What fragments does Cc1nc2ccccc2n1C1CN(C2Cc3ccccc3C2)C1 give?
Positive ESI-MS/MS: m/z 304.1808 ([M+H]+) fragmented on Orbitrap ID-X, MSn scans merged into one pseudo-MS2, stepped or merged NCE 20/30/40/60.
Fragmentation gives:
Intense (above 30% of base peak) | 117.0698 172.1122
Moderate (5-30%) | 56.0494 91.0541 115.0541 145.0760 304.1811
Faint (below 5%) | 65.0385
